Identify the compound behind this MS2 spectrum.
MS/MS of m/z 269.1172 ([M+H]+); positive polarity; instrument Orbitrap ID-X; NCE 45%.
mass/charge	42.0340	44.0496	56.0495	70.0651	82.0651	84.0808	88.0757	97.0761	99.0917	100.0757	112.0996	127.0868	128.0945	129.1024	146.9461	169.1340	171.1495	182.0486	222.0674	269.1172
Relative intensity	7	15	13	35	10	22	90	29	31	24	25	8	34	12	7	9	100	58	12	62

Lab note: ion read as [M+H]+, so M = 269.1172 - 1.0073 = 268.1099 Da.
Accurate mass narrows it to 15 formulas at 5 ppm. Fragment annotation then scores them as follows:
C9H18ClFN4O2 -1.1 ppm, 88%
C9H20N2O5S +2.4 ppm, 99%
C10H22ClN2O2P -3.1 ppm, 86%
C12H17ClN4O +3.1 ppm, 80%
C11H17N4O2P +3.8 ppm, 80%
best_formula=C9H20N2O5S ppm_error=+2.4 rdbe=1
Which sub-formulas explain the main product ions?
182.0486 C5H12NO4S+, loss of C4H9NO
171.1495 C9H19N2O+, loss of H2O4S
128.0945 C6H12N2O+, loss of C3H9O4S
99.0917 C5H11N2+, loss of C4H10O5S
97.0761 C5H9N2+, loss of C4H12O5S
88.0757 C4H10NO+, loss of C5H11NO4S
70.0651 C4H8N+, loss of C5H13NO5S
Fragment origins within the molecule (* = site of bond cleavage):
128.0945 *N1CCN(CCO)CC1
Matched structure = HEPPSO, C9H20N2O5S, O=S(=O)(O)CC(O)CN1CCN(CCO)CC1
